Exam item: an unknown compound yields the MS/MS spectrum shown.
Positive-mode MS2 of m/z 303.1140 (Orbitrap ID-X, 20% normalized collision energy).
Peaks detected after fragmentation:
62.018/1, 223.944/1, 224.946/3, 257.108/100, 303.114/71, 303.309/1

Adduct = [M+H]+
Formula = C16H15FN2O3
Smiles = O=C(NCCCc1cccc(F)c1)c1ccnc(C(=O)O)c1
